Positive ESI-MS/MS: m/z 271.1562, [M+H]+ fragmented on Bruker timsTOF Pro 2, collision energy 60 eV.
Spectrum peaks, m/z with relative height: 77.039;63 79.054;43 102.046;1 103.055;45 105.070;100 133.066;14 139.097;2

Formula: C15H18N4O
Smiles: Cc1ccc(C(=O)Nc2nnc3n2CCCC3)c(C)c1
Name: 2,4-dimethyl-N-{5H,6H,7H,8H-[1,2,4]triazolo[4,3-a]pyridin-3-yl}benzamide
